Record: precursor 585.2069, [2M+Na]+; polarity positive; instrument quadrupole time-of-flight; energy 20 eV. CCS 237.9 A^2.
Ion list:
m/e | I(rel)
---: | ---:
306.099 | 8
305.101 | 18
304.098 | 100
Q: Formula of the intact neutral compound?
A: C14H19NO3S
Q: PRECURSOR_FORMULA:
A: C28H38N2NaO6S2+
